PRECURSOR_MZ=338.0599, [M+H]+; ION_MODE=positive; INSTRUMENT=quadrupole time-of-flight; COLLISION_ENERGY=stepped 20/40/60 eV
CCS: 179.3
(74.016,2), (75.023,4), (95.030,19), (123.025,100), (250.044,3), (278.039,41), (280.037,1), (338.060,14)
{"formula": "C16H13ClFNO4", "fragments": "278.039 C14H10ClFNO2+, 123.025 C7H4FO+, 95.030 C6H4F+", "rdbe": "10", "smiles": "COC(=O)COc1ccc(NC(=O)c2ccccc2F)cc1Cl", "name": "methyl 2-[2-chloro-4-(2-fluorobenzamido)phenoxy]acetate"}
